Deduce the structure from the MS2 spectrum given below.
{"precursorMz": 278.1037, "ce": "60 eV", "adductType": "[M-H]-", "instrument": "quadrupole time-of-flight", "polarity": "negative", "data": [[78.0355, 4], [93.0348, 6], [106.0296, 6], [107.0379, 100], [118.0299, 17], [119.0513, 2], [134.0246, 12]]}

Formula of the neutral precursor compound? C14H17NO5
Which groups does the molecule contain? carboxylic acid, amide, phenol, benzene ring
Output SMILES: O=C(CCC1CCCO1)Nc1ccc(O)c(C(=O)O)c1
Name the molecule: 2-hydroxy-5-[3-(oxolan-2-yl)propanamido]benzoic acid
